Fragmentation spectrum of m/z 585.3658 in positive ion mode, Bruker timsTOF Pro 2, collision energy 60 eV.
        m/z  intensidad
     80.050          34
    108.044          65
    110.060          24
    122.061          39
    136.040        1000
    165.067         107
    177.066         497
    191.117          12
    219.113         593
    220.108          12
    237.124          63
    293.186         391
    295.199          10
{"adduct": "[2M+H]+", "formula": "C16H24N2O3", "fragments": "293.186 C16H25N2O3+; 237.124 C12H17N2O3+; 219.113 C12H15N2O2+; 177.066 C9H9N2O2+; 165.067 C8H9N2O2+; 136.040 C7H6NO2+; 122.061 C7H8NO+; 108.044 C6H6NO+", "smiles": "CC(C)COC1CCN(C(=O)c2ccn(C)c(=O)c2)CC1"}
